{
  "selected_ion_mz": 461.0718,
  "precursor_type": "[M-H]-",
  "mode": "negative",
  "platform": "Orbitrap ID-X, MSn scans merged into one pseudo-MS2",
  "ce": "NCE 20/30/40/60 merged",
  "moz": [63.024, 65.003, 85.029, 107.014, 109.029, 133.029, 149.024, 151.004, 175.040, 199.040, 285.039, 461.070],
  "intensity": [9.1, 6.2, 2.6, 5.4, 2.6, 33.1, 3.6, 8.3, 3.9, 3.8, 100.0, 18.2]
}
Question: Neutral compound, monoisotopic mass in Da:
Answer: 462.0798
Question: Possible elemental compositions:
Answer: C15H25ClFN2O7PS (-0.4 ppm), C21H18O12 (-1.6 ppm), C16H15N8O7P (-2.3 ppm), C12H26ClF2N2O8PS (-2.9 ppm), C23H12F2N4O5 (+3.2 ppm); 216 CHNOPSFCl formulas within 5 ppm
Question: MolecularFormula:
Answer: C21H18O12
Question: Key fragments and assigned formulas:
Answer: 285.039 C15H9O6-; 133.029 C8H5O2-; 63.024 C5H3-
Question: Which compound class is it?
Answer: Flavonoid glycosides
Question: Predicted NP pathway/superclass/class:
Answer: Shikimates and Phenylpropanoids; Flavonoids
Question: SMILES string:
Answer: c1cc(-c2cc(=O)c3c(O)cc(OC4OC(C(=O)O)C(O)C(O)C4O)cc3o2)cc(O)c1O
Question: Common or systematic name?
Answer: Luteolin-7-glucuronide
